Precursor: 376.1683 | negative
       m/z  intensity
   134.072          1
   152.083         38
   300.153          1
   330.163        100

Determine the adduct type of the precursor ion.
[M+HCOO]-
Formula:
C18H22FN3O2
Parent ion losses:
CH2O2 (formic acid from the adduct) to 330.163
Structure, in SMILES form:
C1COC(c2ccc(F)cc2)C1CNC(=O)CCc1ccnn1C
Identity:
N-{[(2R,3S)-2-(4-fluorophenyl)oxolan-3-yl]methyl}-3-(1-methyl-1H-pyrazol-5-yl)propanamide
Which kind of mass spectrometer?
Bruker timsTOF Pro 2
Which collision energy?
20/40/60 eV combined
CCS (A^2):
190.1
